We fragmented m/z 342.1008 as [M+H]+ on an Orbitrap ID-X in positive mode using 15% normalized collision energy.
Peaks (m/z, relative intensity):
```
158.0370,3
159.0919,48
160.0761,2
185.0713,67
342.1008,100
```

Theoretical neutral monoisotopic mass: 341.0931
Determine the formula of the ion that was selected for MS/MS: C18H17ClN3O2+
MS2 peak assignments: 185.0713 C11H9N2O+; 159.0919 C10H11N2+
m/z 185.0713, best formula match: C11H9N2O+
What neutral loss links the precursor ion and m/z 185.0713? C7H8ClNO
Molecular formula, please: C18H16ClN3O2
rdbe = 12
What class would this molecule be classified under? Organoheterocyclic compounds / Quinolines and derivatives
Groups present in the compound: methoxy, urea, benzene ring, pyridine, aryl chloride
Annotated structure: COc1ccc(Cl)cc1NC(=O)Nc1cc(C)nc2ccccc12
